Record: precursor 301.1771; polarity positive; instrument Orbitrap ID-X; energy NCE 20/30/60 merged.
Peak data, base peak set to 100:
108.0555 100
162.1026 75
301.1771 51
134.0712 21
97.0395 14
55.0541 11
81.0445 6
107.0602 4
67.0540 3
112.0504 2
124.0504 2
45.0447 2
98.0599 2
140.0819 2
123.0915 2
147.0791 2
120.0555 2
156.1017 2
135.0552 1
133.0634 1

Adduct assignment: [M+H]+. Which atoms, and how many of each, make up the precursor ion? C15H21N6O+. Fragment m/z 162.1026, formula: C9H12N3+. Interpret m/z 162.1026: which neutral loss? C6H9N3O. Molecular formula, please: C15H20N6O. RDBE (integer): 9. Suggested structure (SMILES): CCOc1cc(NC2CCN(c3cnccn3)CC2)ncn1.
